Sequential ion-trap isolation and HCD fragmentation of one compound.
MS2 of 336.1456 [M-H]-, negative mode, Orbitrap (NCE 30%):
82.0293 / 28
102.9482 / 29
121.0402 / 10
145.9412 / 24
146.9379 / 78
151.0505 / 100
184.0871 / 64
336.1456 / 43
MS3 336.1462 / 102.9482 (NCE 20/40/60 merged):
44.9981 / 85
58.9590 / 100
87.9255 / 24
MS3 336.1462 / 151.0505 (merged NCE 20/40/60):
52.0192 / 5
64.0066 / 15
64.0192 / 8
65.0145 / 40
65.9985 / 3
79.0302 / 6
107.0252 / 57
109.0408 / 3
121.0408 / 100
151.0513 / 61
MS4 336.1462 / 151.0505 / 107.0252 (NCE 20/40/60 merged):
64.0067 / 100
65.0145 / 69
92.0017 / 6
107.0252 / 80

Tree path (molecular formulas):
C18H18N5O2-, minus C11H11N3 gives C7H7N2O2-, minus C2H4O gives C5H3N2O-
formula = C18H19N5O2
smiles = Cc1oncc1C(=O)NCCn1nc(-c2ccccn2)cc1C1CC1
